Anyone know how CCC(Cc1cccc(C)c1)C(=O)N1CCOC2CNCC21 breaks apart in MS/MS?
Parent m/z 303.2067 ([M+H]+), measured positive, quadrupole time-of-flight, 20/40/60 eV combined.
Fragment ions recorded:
# intense (>30%)
105.0709 [C8H9+]	129.1032 [C6H13N2O+]	303.2072 [C18H27N2O2+]
# moderate (5-30%)
77.0396 [C6H5+]	79.0555 [C6H7+]	147.1177 [C11H15+]
# faint (<5%)
103.0551 [C8H7+]	112.0767 [C6H10NO+]
